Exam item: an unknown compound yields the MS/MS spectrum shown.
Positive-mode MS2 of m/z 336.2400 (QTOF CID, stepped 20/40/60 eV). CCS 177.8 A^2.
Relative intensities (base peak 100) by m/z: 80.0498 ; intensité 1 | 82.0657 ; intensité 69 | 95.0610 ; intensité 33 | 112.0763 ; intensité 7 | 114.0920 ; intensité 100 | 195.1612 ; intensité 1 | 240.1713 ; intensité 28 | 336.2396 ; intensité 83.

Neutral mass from [M+H]+: 336.2400 - 1.0073 = 335.2327 Da.
For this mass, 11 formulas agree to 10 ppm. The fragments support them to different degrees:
C14H30FN5O3 -1.6 ppm, 100%
C17H29N5O2 +1.8 ppm, 100%
C12H30ClN9 +4.3 ppm, 85%
C12H27F2N9 -9.0 ppm, 88%
C15H28F3N5 +9.1 ppm, 88%
Tie-break: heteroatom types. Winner C17H29N5O2 (+1.8 ppm, RDBE 6); runner-up C14H30FN5O3 needs more element kinds.
Assign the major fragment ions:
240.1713 C12H22N3O2+, loss of C5H8N2
114.0920 C6H12NO+, loss of C11H18N4O
112.0763 C6H10NO+, loss of C11H20N4O
95.0610 C5H7N2+, loss of C12H23N3O2
82.0657 C5H8N+, loss of C12H22N4O2
These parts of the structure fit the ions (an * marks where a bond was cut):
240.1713 *N1CCCN(C(=O)C2CC(OC)CN2C)CC1
114.0920 *C1CC(OC)CN1C
112.0763 *C1CC(OC)CN1C
95.0610 *Cc1cnn(C)c1
What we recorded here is 1-[(2S,4S)-4-methoxy-1-methylpyrrolidine-2-carbonyl]-4-[(1-methyl-1H-pyrazol-4-yl)methyl]-1,4-diazepane, with formula C17H29N5O2 and SMILES C1C(OC)CN(C)C1C(=O)N1CCCN(Cc2cnn(C)c2)CC1.
Record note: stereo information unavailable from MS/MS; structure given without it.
